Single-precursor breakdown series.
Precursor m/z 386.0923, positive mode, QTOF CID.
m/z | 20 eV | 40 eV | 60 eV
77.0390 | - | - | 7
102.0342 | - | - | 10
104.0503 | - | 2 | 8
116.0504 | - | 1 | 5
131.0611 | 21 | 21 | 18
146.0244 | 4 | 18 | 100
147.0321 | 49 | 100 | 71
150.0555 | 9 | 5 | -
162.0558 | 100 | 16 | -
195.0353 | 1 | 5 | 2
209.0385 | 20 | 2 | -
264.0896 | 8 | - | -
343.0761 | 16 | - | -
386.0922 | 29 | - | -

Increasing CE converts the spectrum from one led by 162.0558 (C9H8NO2+) to one led by 146.0244 (C8H4NO2+).
{"adduct": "[M+H]+", "fragments": "162.0558 C9H8NO2+; 146.0244 C8H4NO2+", "formula": "C17H15N5O4S", "smiles": "CS(=O)(=O)c1ccc(-n2nnnc2COc2ccc(C#N)cc2OC)cc1"}
